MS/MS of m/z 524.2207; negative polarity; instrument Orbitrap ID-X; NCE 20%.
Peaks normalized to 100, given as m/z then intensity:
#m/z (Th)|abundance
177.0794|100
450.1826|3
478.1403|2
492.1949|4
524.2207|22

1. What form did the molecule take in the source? [M-H]-
2. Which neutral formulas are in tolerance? C26H37F2N3O2S2 (-3.0 ppm), C31H31N3O5 (+3.1 ppm), C21H37F2N5O4S2 (+4.7 ppm); 157 CHNOPSFCl formulas within 5 ppm
3. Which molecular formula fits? C31H31N3O5
4. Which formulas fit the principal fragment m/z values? 492.1949 C30H26N3O4-, 177.0794 C10H11NO2-
5. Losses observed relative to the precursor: CH4O (methanol) to 492.1949
6. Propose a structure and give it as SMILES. COc1ccc(C2Nc3ccccc3C(=O)N2Cc2ccco2)cc1COc1c(C)cc(NC(C)=O)cc1C
